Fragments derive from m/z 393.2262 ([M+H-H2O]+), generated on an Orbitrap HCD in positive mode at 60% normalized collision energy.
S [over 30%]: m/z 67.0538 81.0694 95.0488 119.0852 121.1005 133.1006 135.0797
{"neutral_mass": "410.2305", "formula": "C22H34O7", "fragments": "133.1006 C10H13+, 119.0852 C9H11+, 95.0488 C6H7O+, 81.0694 C6H9+, 67.0538 C5H7+", "class": "Lipids and lipid-like molecules / Prenol lipids", "np_class": "Terpenoids / Diterpenoids / Labdane diterpenoids", "smiles": "C=CC1(C)CC(=O)C2(O)C(C)(O1)C(O)C(OC(C)=O)C1C(C)(C)CCC(O)C12C", "name": "Isoforskolin", "reported_from": "Excoecaria cochinchinensis"}
